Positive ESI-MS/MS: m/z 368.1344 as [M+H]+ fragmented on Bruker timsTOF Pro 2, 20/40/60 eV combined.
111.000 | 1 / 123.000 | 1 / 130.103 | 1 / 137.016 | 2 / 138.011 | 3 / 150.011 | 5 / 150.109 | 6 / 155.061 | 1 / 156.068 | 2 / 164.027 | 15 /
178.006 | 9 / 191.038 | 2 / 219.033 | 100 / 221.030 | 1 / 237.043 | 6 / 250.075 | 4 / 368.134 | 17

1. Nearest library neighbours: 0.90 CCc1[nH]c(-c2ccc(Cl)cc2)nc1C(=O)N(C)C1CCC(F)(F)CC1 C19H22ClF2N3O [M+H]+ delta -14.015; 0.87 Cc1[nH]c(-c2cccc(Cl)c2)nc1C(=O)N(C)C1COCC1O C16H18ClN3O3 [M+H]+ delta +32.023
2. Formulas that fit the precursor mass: C15H23F2NO5S (+1.7 ppm), C18H20ClF2N3O (+2.3 ppm), C18H22FNO4S (+4.8 ppm); 88 CHNOPSFCl formulas within 10 ppm
3. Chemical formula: C18H20ClF2N3O
4. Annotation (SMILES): Cc1[nH]c(-c2cccc(Cl)c2)nc1C(=O)N(C)C1CCC(F)(F)CC1
